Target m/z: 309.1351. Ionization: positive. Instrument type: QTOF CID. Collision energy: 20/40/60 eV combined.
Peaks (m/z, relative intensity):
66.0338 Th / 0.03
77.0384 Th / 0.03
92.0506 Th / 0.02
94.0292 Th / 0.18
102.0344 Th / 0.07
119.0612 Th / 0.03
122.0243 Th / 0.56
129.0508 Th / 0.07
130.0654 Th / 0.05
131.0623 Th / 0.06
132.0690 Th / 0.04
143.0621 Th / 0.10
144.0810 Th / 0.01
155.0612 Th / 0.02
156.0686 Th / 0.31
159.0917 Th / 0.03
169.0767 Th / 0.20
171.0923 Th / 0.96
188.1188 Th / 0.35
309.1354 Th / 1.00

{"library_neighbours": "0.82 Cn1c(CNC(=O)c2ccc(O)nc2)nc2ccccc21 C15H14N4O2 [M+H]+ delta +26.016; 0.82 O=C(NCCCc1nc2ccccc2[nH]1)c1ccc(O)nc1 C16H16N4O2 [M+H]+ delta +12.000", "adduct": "[M+H]+", "neutral_mass": "308.1273", "formula": "C17H16N4O2", "fragments": "188.1188 C11H14N3+, 171.0923 C11H11N2+, 122.0243 C6H4NO2+", "smiles": "O=C(NCc1nc2ccccc2n1C1CC1)c1ccc(O)nc1"}
